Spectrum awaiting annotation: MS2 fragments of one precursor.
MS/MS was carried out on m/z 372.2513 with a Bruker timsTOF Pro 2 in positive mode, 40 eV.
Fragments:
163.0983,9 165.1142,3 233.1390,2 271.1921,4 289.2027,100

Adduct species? [M+H]+
What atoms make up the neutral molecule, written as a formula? C19H29N7O
What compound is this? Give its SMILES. CC(C)C1OCCCC1Nc1ccnc(N2CCCC2c2nncn2C)n1
